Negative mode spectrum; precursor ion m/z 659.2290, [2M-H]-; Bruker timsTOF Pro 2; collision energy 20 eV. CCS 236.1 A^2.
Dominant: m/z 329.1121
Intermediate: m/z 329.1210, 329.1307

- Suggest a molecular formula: C15H17F3N2O3
- Precursor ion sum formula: C30H33F6N4O6-
- What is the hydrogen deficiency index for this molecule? 7
